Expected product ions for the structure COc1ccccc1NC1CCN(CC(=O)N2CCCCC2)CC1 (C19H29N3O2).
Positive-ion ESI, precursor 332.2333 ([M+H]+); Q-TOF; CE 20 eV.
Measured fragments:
332.234 100 C19H30N3O2+
219.150 11 C13H19N2O+
209.165 84 C12H21N2O+
176.108 4 C11H14NO+
98.097 4 C6H12N+
96.081 15 C6H10N+
CCS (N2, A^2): 185.4
